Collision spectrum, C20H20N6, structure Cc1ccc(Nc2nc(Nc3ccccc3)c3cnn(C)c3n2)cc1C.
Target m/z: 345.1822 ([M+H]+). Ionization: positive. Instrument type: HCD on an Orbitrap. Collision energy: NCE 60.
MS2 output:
strong [30-100%]: [199.0979 / 328.1559 [C20H18N5+]]
medium [5-30%]: [95.0490 / 120.0807 [C8H10N+] / 130.0651 / 224.0932 [C12H10N5+] / 252.1243 [C14H14N5+] / 345.1823 [C20H21N6+]]
